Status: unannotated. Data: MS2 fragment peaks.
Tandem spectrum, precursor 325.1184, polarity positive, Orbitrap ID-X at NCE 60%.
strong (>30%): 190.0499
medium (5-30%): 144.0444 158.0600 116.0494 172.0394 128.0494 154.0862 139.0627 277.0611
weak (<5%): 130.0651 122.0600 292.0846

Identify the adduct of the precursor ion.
[M+H]+
Best-fit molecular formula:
C18H16N2O4
Structure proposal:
COc1ccc(NC(=O)c2c[nH]c3ccccc3c2=O)c(OC)c1
